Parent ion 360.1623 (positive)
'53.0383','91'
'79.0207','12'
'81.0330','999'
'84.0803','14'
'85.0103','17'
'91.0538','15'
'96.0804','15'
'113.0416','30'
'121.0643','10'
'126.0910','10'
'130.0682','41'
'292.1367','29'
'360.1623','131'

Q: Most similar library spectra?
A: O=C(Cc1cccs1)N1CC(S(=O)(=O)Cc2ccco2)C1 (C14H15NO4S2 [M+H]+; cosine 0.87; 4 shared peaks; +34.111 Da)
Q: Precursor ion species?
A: [M+H]+
Q: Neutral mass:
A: 359.1555
Q: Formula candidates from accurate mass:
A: C15H26ClN5OS (+1.0 ppm), C20H25NO3S (-1.4 ppm), C12H27ClFN5O2S (-2.2 ppm), C13H22FN7O2S (+2.9 ppm), C11H24F2N5O4P (+4.5 ppm); 31 CHNOPSFCl formulas within 5 ppm
Q: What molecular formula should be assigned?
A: C20H25NO3S
Q: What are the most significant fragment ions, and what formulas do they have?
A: 130.0682 C6H12NS+; 81.0330 C5H5O+; 53.0383 C4H5+
Q: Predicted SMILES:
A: Cc1ccccc1OCC(=O)N1CCC(CSCc2ccco2)CC1
Q: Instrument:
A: Orbitrap ID-X, MSn scans merged into one pseudo-MS2
Q: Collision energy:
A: stepped or merged NCE 20/30/40/60
